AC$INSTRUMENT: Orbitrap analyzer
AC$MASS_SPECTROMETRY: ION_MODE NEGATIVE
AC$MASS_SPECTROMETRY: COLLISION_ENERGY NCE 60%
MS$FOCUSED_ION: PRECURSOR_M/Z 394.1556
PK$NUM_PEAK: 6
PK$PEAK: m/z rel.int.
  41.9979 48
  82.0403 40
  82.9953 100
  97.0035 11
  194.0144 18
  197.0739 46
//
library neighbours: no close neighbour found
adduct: [M+HCOO]-
candidate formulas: C14H17F2N9 (-0.3 ppm), C16H23N5O2S (+0.4 ppm), C11H26F2N3O5P (-1.2 ppm), C18H24ClN3O2 (+4.8 ppm); 27 CHNOPSFCl formulas within 5 ppm
formula: C16H23N5O2S
fragments: 41.9979 CNO-
smiles: CCCn1nccc1NC(=O)NC(CC)C(=O)NCc1cccs1
